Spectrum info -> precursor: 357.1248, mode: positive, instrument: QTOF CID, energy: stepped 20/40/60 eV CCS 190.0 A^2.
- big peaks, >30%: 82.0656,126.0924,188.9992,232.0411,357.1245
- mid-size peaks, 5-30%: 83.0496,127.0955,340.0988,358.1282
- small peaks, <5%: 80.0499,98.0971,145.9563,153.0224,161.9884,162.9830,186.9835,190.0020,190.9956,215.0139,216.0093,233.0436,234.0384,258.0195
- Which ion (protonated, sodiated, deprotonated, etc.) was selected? [M+H]+
- Based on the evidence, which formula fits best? C16H22Cl2N4O
- Which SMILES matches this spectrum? O=C(CC1CCNCC1)N1CCN(c2ncc(Cl)cc2Cl)CC1
